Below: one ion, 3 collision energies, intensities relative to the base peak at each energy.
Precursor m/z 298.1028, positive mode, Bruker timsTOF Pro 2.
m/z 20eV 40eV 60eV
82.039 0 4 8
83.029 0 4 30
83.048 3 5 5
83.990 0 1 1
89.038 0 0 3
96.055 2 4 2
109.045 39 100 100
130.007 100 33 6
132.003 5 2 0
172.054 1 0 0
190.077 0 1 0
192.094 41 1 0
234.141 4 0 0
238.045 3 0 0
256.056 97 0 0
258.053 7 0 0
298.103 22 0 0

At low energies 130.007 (C3H4N3OS+) dominates the spectrum; 109.045 (C7H6F+) does so at high energies.
adduct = [M+H]+
fragments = 256.056 C10H11FN3O2S+, 130.007 C3H4N3OS+, 109.045 C7H6F+
formula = C13H16FN3O2S
name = 1-(3-fluorophenyl)-N-[1-(propan-2-yl)-1H-pyrazol-5-yl]methanesulfonamide
smiles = CC(C)n1nccc1NS(=O)(=O)Cc1cccc(F)c1
